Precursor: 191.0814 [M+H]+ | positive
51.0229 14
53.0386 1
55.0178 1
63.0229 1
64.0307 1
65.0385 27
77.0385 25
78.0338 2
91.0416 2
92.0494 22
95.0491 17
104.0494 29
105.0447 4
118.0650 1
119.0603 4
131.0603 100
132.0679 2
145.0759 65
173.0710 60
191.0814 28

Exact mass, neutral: 190.0742. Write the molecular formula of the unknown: C10H10N2O2. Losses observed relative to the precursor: H2O (water) to 173.0710, CH2O2 (formic acid (or H2O + CO)) to 145.0759, C2H4O2 (acetic acid) to 131.0603. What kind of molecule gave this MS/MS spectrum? Organoheterocyclic compounds > Benzimidazoles. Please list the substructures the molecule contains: carboxylic acid; benzene ring; imidazole. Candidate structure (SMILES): O=C(O)CCc1nc2ccccc2[nH]1. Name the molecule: Procodazole. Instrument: Orbitrap ID-X, MSn scans merged into one pseudo-MS2. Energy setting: stepped or merged NCE 20/30/40/60.
